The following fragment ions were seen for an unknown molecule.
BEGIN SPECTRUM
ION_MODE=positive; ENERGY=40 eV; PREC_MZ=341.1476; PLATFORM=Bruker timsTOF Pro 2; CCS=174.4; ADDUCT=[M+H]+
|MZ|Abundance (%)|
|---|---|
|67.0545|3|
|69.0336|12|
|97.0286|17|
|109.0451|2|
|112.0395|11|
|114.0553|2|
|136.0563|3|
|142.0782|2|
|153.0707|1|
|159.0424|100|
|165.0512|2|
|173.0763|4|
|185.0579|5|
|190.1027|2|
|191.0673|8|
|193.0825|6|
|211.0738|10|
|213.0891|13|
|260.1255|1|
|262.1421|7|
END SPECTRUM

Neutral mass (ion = [M+H]+): 341.1476 - 1.0073 = 340.1403 Da.
Accurate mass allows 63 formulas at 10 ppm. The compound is C17H19F3N2O2 (+1.4 ppm, 8 rings plus double bonds).
Peak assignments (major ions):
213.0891 C12H12F3+, loss of C5H8N2O2
211.0738 C12H10F3+, loss of C5H10N2O2
193.0825 C12H11F2+, loss of C5H9FN2O2
159.0424 C8H6F3+, loss of C9H14N2O2
112.0395 C5H6NO2+, loss of C12H14F3N
97.0286 C5H5O2+, loss of C12H15F3N2
69.0336 C4H5O+, loss of C13H15F3N2O
Observed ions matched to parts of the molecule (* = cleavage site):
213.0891 *CC1(c2cccc(C(F)(F)F)c2)CCC1
211.0738 *CC1(c2cccc(C(F)(F)F)c2)CCC1
112.0395 *C(=O)C1(C(N)=O)CC1
97.0286 *C(=O)C1(C(*)=O)CC1
Taken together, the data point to C1CCC1(CNC(=O)C1(C(N)=O)CC1)c1cccc(C(F)(F)F)c1 (C17H19F3N2O2).
